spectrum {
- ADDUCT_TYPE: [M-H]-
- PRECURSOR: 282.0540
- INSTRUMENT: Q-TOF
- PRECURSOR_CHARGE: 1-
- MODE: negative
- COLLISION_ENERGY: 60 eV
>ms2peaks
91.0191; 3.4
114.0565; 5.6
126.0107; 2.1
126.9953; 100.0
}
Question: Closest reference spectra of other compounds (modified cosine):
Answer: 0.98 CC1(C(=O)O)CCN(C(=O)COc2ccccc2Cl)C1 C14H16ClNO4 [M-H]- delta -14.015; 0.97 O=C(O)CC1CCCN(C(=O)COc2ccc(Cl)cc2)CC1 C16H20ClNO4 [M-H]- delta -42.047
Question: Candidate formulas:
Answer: C6H13F4N3O3S (-0.3 ppm), C13H14ClNO4 (+0.5 ppm), C12H14NO5P (+1.1 ppm), C10H11FN5O2P (-7.6 ppm); 37 CHNOPSFCl formulas within 10 ppm
Question: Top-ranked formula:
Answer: C13H14ClNO4
Question: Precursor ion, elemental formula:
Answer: C13H13ClNO4-
Question: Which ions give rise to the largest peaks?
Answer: 126.9953 C6H4ClO-, 114.0565 C5H8NO2-, 91.0191 C6H3O-
Question: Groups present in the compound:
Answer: carboxylic acid, amide, benzene ring, pyrrolidine, aryl chloride
Question: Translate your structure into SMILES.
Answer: O=C(O)C1CCN(C(=O)COc2ccccc2Cl)C1
